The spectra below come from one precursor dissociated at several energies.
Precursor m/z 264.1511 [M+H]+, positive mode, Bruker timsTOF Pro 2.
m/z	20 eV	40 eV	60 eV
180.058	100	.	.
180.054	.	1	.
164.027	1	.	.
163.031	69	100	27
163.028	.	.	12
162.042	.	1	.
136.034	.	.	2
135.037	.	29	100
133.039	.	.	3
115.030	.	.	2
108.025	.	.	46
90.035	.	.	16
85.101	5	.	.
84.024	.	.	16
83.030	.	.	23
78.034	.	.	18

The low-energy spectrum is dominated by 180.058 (C8H7FN3O+), the high-energy spectrum by 135.037 (C7H4FN2+).
- Assign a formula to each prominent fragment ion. 180.058 C8H7FN3O+, 163.031 C8H4FN2O+, 135.037 C7H4FN2+
- State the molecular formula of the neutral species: C14H18FN3O
- Which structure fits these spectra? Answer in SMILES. CCC(C)(CC)NC(=O)c1nc2ccccn2c1F
